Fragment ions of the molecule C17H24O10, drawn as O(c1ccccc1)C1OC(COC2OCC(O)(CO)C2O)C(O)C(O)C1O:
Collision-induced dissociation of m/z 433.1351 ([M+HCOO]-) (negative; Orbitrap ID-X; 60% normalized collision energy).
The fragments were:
125.0242:19 97.0293:14 93.0343:51 89.0241:29 85.0292:10 73.0292:13 71.0136:66 59.0135:100
